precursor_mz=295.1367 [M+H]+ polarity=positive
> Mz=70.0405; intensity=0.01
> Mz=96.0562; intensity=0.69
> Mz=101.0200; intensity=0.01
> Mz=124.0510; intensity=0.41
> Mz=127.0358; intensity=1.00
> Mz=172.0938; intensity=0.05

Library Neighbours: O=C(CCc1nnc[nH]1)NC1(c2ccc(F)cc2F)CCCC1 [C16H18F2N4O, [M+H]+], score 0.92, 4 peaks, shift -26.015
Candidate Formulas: C14H16F2N4O (+0.7 ppm), C15H25Cl2F (-7.9 ppm), C13H26O3S2 (-9.9 ppm); 27 CHNOPSFCl formulas within 10 ppm
Formula: C14H16F2N4O
Name: N-[(2,6-difluorophenyl)methyl]-N-ethyl-3-(4H-1,2,4-triazol-3-yl)propanamide
Smiles: CCN(Cc1c(F)cccc1F)C(=O)CCc1nnc[nH]1
Instrument: Bruker timsTOF Pro 2
Collision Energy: 40 eV
Ccs: 165.3
